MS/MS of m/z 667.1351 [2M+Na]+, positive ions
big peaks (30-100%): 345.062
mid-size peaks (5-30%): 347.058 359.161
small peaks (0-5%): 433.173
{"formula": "C15H15ClN2O4", "smiles": "CC(C)C(NC(=O)c1cc(-c2cccc(Cl)c2)on1)C(=O)O", "instrument": "Bruker timsTOF Pro 2", "collision_energy": "20 eV", "ccs": "254.8"}
